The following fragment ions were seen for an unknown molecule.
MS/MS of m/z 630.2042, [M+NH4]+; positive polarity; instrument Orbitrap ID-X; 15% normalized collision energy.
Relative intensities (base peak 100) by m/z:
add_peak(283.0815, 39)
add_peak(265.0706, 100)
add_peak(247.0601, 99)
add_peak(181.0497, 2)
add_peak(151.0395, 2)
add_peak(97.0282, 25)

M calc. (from [M+NH4]+): 630.2042 - 18.0338 = 612.1704 Da
Tolerance 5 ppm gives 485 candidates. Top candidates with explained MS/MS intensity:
C28H28N4O12 0.0 ppm, 100%
C24H33ClN8O5S2 0.0 ppm, 100%
C24H24F4N8O7 -0.1 ppm, 100%
C31H30ClF5O5 +0.3 ppm, 100%
C27H32O16 +2.2 ppm, 100%
Result: C27H32O16 (+2.2 ppm, RDBE 12). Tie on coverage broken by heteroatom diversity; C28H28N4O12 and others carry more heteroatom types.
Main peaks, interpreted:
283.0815 C13H15O7+, loss of C14H21NO9
265.0706 C13H13O6+, loss of C14H23NO10
247.0601 C13H11O5+, loss of C14H25NO11
97.0282 C5H5O2+, loss of C22H31NO14
Portions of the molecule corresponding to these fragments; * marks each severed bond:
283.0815 *C1OCC(O)(COC(=O)c2ccc(O)c(OC)c2)C1O
Structure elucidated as COc1cc(C(=O)OCC2(O)COC(OC3C(Oc4ccc(C(=O)O)cc4OC)OC(CO)C(O)C3O)C2O)ccc1O; its formula is C27H32O16.
Which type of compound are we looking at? Hydrolyzable tannins
